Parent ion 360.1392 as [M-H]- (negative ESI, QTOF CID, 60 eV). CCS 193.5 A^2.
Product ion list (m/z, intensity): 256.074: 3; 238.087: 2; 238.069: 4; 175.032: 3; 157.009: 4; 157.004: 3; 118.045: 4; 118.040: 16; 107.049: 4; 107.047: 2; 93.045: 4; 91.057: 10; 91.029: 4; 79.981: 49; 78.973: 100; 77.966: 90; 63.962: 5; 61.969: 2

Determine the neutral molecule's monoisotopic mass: 361.1460. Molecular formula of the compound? C18H23N3O3S. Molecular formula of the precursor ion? C18H22N3O3S-. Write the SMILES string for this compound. NS(=O)(=O)c1cccnc1N1CCC(OCCc2ccccc2)CC1.
